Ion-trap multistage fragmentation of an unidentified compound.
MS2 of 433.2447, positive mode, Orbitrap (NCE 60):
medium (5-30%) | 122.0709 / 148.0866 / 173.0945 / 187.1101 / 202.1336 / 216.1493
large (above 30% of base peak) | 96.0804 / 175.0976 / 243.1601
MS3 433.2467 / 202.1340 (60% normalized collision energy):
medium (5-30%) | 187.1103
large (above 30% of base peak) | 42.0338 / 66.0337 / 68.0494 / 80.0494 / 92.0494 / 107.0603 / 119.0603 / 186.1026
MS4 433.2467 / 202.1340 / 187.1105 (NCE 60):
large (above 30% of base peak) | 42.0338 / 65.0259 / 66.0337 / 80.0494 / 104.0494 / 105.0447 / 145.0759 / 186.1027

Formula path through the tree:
C23H29N8O+, minus C11H13N5O gives C12H16N3+, minus CH3 gives C11H13N3+
Q: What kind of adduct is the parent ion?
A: [M+H]+
Q: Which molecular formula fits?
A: C23H28N8O
Q: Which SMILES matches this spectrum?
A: Cc1cc(N2CCC(COc3cc(-n4nc(C)cc4C)ncn3)CC2)n2nc(C)cc2n1
